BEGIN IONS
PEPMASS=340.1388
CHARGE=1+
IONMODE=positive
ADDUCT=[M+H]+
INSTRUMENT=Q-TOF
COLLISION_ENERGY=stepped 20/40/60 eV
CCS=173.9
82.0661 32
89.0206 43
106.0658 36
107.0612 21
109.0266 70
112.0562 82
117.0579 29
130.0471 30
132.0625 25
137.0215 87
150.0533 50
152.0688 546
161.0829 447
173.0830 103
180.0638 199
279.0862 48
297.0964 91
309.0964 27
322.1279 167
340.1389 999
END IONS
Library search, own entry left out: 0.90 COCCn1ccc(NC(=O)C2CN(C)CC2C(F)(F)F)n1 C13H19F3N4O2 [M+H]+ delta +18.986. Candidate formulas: C15H16F3N5O (+2.4 ppm), C14H26FNO3S2 (-6.8 ppm), C17H19F2NO4 (+9.8 ppm); 48 CHNOPSFCl formulas within 10 ppm. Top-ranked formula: C15H16F3N5O. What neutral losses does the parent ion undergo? H2O (water) to 322.1279. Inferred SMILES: CN1CC(C(=O)Nc2c[nH]nc2-c2ccccn2)C(C(F)(F)F)C1. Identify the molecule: (3S,4S)-1-methyl-N-[3-(pyridin-2-yl)-1H-pyrazol-4-yl]-4-(trifluoromethyl)pyrrolidine-3-carboxamide.
